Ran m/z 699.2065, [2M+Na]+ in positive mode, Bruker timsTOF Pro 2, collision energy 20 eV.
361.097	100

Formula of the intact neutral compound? C16H16F2N2O4
